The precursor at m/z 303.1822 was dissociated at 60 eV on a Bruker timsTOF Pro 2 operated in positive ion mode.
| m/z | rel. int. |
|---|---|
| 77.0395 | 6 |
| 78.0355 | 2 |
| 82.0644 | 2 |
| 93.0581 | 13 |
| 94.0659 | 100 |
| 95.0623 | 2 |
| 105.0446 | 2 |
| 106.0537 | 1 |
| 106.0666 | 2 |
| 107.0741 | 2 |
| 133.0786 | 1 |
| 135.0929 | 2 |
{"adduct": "[M+H]+", "fragments": "94.0659 C6H8N+, 93.0581 C6H7N+, 77.0395 C6H5+", "formula": "C16H22N4O2", "rdbe": "8", "smiles": "Cn1cc(C2OCCCC2C(=O)NCc2cccn2C)cn1", "name": "(2R,3R)-2-(1-methyl-1H-pyrazol-4-yl)-N-[(1-methyl-1H-pyrrol-2-yl)methyl]oxane-3-carboxamide"}
